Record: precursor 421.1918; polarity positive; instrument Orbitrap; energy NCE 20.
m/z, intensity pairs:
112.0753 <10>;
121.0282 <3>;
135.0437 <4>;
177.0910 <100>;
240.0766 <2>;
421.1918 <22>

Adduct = [M+H]+
Neutral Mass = 420.1831
Precursor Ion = C20H29N4O4S+
Fragments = 177.0910 C11H13O2+; 135.0437 C8H7O2+; 112.0753 C6H10NO+
Formula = C20H28N4O4S
Rdbe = 9
Groups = amide; sulfonamide; benzene ring; imidazole
Smiles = c1c(S(=O)(=O)N2CCCN(C(=O)c3ccc(OCCCC)cc3)CC2)ncn1C
